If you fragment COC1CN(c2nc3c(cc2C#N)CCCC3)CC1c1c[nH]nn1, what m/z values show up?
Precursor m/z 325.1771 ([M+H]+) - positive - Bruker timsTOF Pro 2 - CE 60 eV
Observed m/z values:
strong (>30%): 80.050 [C5H6N+] 92.049 130.066 [C9H8N+] 142.053 [C9H6N2+] 169.076 [C11H9N2+] 170.071 [C10H8N3+] 186.103 [C11H12N3+] 196.087 [C12H10N3+] 198.103 [C12H12N3+] 208.087 [C13H10N3+] 210.103 [C13H12N3+] 222.104 [C14H12N3+] 224.118 [C14H14N3+] 236.120 [C15H14N3+] 237.124
medium (5-30%): 93.057 108.069 [C6H8N2+] 155.061 [C10H7N2+] 157.076 [C10H9N2+] 209.095
CCS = 176.9
